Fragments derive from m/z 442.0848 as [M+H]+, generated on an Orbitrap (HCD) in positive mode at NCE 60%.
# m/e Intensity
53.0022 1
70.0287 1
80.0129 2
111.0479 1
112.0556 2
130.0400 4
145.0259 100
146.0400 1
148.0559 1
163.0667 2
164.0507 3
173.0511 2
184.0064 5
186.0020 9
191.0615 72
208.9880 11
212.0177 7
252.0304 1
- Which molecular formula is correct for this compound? C19H15F4N3O3S
- Structure, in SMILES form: c1(F)ccc(-c2ccc(OCCNS(=O)(=O)c3ccccc3C(F)(F)F)nn2)cc1
